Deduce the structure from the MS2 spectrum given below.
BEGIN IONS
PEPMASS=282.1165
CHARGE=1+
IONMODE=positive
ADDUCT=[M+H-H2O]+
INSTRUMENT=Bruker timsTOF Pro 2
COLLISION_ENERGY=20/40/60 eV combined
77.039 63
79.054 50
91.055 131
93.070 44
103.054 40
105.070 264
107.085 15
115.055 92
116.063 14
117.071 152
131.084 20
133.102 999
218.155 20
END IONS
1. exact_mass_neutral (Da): 299.1191
2. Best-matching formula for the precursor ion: C14H20NO3S+
3. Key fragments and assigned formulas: 133.102 C10H13+; 117.071 C9H9+; 115.055 C9H7+; 77.039 C6H5+
4. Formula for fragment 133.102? C10H13+
5. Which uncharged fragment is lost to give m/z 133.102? C4H7NO3S
6. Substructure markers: 77.039 = phenyl
7. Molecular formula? C14H21NO4S
8. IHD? 5
9. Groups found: carboxylic acid; sulfonamide; benzene ring
10. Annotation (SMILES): Cc1cc(C)c(C)c(S(=O)(=O)NCCCC(=O)O)c1C
